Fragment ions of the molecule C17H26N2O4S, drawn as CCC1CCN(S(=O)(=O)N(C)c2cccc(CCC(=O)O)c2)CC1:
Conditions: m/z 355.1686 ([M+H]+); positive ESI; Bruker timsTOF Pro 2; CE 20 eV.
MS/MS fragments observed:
peak_mz|height (%)|Annotation
273.197|100|
179.094|92|C10H13NO2+
161.084|91|C10H11NO+
178.087|82|C10H12NO2+
355.169|61|C17H27N2O4S+
291.208|61|
224.038|47|C10H10NO3S+
112.113|42|C7H14N+
114.128|41|C7H16N+
337.158|22|C17H25N2O3S+
160.076|18|C10H10NO+
189.103|11|
231.186|10|
124.076|7|
136.076|6|C8H10NO+
CCS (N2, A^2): 176.6
